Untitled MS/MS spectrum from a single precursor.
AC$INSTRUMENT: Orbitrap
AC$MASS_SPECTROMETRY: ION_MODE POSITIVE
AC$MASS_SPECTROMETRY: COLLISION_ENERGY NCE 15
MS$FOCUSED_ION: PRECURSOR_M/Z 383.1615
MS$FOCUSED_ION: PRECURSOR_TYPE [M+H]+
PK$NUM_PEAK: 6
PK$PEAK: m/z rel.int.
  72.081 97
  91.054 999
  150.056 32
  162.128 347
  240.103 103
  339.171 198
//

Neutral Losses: CO2 (carbon dioxide) to 339.171
Diagnostic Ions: 91.054 = benzyl/tropylium, 72.081 = valine immonium
Formula: C18H23FN2O6
Smiles: C(CC(=O)O)(NC(=O)C(NC(=O)OCc1ccccc1)C(C)C)C(=O)CF
